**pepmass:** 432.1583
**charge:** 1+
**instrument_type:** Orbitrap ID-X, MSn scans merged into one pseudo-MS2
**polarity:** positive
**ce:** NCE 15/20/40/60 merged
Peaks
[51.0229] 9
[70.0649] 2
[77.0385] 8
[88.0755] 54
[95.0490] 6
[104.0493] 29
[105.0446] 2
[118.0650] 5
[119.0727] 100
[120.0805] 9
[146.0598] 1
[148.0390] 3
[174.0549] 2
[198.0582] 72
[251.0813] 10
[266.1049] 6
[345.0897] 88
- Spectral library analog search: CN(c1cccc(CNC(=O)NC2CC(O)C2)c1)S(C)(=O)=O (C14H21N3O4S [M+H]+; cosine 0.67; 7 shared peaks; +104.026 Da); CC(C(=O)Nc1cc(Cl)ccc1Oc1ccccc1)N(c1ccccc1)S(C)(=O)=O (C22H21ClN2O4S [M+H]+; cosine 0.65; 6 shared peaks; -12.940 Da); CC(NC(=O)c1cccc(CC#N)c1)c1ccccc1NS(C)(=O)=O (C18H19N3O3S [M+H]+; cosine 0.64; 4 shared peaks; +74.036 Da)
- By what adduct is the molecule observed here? [M+H]+
- Formula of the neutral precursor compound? C21H25N3O5S
- Write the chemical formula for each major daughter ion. 345.0897 C17H17N2O4S+; 198.0582 C9H12NO2S+; 119.0727 C8H9N+; 104.0493 C7H6N+; 88.0755 C4H10NO+
- Proposed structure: CC(C(=O)Nc1ccccc1C(=O)N1CCOCC1)N(c1ccccc1)S(C)(=O)=O
